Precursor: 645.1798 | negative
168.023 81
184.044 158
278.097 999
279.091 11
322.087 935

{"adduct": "[2M-H]-", "formula": "C14H17N3O4S", "precursor_ion": "C28H33N6O8S2-", "fragments": "278.097 C13H16N3O2S-, 184.044 C8H10NO2S-", "smiles": "n1(C)cc(CNS(=O)(=O)c2ccc(CC)c(C(=O)O)c2)cn1", "name": "2-ethyl-5-{[(1-methyl-1H-pyrazol-4-yl)methyl]sulfamoyl}benzoic acid", "instrument": "Bruker timsTOF Pro 2", "collision_energy": "40 eV", "ccs": "233.0"}
